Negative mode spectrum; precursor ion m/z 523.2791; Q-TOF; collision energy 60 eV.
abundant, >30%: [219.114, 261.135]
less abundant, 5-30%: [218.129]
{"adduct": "[2M-H]-", "neutral_mass": "262.1430", "formula": "C13H18N4O2", "smiles": "CC1(C(=O)N2CCC(c3cc(O)nc(N)n3)C2)CC1"}
